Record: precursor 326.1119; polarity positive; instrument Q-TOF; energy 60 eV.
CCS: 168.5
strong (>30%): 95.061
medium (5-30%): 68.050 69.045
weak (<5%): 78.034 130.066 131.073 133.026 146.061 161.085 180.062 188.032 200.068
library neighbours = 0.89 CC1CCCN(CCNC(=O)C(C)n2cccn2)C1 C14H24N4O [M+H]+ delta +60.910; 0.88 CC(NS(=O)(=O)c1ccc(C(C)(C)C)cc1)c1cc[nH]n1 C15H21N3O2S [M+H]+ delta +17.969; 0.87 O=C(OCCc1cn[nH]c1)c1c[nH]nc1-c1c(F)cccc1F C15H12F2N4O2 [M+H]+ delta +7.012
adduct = [M+H]+
neutral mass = 325.1038
formula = C15H14F3N3O2
groups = amide; benzene ring; pyrazole; trifluoromethyl
smiles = CC(C(=O)N1CCOc2c1cccc2C(F)(F)F)n1cccn1
name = 2-(1H-pyrazol-1-yl)-1-[8-(trifluoromethyl)-3,4-dihydro-2H-1,4-benzoxazin-4-yl]propan-1-one
